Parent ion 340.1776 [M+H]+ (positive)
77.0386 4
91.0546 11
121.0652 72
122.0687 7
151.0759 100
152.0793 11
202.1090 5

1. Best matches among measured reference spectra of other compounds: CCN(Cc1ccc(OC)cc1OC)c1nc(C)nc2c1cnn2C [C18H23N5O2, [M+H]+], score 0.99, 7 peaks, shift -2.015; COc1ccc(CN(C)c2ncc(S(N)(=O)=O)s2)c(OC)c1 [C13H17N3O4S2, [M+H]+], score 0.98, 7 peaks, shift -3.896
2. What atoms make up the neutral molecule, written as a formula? C18H21N5O2
3. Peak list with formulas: 151.0759 C9H11O2+, 121.0652 C8H9O+, 91.0546 C7H7+
4. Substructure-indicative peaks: 121.0652 = methoxybenzyl, 91.0546 = benzyl/tropylium, 77.0386 = phenyl
5. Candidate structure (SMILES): COc1ccc(CNc2cncc(-n3nc(C)cc3C)n2)c(OC)c1
6. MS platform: Bruker timsTOF Pro 2
7. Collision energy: 40 eV
8. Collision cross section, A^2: 189.2
